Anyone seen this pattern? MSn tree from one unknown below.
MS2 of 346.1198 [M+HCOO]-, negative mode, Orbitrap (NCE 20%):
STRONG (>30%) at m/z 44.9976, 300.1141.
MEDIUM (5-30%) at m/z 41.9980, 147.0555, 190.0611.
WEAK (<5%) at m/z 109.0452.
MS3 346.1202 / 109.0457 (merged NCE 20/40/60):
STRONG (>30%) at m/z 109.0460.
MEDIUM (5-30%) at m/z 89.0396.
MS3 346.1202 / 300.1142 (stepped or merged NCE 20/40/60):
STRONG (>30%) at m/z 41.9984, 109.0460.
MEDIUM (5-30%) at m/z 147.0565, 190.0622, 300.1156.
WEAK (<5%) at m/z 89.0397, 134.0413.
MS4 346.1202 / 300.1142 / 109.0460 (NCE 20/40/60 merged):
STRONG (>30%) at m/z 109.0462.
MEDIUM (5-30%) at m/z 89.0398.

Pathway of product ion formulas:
C17H17FN3O4-, minus C10H11N3O4 gives C7H6F-
C17H17FN3O4-, minus CH2O2 gives C16H15FN3O2-, minus C9H9N3O2 gives C7H6F-
Formula: C16H16FN3O2
Name: 2-(3-fluorophenyl)-N-(3-oxo-2,3,5,6,7,8-hexahydrocinnolin-6-yl)acetamide
Smiles: Fc1cccc(CC(=O)NC2CCc3n[nH]c(=O)cc3C2)c1
